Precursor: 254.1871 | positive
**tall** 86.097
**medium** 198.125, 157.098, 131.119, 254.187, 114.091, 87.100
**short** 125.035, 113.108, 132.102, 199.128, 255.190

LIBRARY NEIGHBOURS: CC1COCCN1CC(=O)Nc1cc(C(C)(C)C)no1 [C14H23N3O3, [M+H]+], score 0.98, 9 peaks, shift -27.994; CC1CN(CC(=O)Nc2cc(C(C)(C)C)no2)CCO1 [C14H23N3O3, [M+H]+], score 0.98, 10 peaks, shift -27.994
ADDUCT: [M+H]+
FORMULA: C13H23N3O2
PRECURSOR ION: C13H24N3O2+
SMILES: CCN(CC)CC(=O)Nc1cc(C(C)(C)C)no1
INSTRUMENT: Bruker timsTOF Pro 2
COLLISION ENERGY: 20/40/60 eV combined
CCS: 167.5
